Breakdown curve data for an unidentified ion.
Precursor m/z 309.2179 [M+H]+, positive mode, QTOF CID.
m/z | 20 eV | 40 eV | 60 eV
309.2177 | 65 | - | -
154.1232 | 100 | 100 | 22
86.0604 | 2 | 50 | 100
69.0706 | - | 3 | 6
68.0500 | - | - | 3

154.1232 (C9H16NO+) dominates at low energy and 86.0604 (C4H8NO+) at high energy.
1. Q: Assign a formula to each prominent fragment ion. 154.1232 C9H16NO+, 86.0604 C4H8NO+
2. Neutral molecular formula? C17H28N2O3
3. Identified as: 4-(cyclobutylmethyl)-N-{6-oxaspiro[2.5]octan-1-yl}morpholine-3-carboxamide
4. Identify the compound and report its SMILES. O=C(NC1CC12CCOCC2)C1COCCN1CC1CCC1
